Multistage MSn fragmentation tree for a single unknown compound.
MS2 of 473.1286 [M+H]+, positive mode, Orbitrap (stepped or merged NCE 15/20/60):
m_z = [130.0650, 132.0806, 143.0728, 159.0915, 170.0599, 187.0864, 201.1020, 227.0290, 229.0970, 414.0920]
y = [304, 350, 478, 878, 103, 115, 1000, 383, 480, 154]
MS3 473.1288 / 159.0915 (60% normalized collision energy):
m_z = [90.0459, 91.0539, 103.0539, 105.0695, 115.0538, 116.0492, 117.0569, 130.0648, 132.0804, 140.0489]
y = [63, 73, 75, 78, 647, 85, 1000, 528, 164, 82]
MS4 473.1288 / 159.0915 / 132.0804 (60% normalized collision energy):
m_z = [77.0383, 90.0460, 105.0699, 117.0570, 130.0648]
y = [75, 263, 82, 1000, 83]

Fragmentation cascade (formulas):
C22H19F6N2O3+, minus C12H8F6O3 gives C10H11N2+, minus CHN gives C9H10N+
Q: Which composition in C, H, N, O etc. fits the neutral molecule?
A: C22H18F6N2O3
Q: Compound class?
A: Organic acids and derivatives > Carboxylic acids and derivatives > Amino acids, peptides, and analogues
Q: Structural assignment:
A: FC(F)(F)c1cc(COC(=O)C(Cc2c[nH]c3ccccc23)NC(C)=O)cc(C(F)(F)F)c1
